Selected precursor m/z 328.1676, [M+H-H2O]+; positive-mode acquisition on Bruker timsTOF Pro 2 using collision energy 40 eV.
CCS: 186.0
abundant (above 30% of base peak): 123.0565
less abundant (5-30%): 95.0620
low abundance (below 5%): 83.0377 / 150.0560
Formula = C18H23N3O4
Precursor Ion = C18H22N3O3+
Groups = carboxylic acid; amide; methoxy; benzene ring; pyrazole
Name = 4-(1-tert-butyl-5-ethyl-1H-pyrazole-4-amido)-2-methoxybenzoic acid
Smiles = CCc1c(C(=O)Nc2ccc(C(=O)O)c(OC)c2)cnn1C(C)(C)C
